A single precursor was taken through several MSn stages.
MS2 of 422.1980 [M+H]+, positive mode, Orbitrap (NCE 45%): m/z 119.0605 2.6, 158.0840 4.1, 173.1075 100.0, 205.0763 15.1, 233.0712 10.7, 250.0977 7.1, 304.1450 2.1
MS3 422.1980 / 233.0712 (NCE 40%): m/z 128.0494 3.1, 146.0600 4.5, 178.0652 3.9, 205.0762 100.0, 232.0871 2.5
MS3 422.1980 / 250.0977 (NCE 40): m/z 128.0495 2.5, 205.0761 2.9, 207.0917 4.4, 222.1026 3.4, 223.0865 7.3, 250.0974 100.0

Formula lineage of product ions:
C26H24N5O+, minus C11H15N3 gives C15H9N2O+
C26H24N5O+, minus C11H12N2 gives C15H12N3O+
What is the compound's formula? C26H23N5O
SMILES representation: CC(C)C(NC(=O)c1cc(-c2cccnc2)nc2ccccc12)c1nc2ccccc2[nH]1
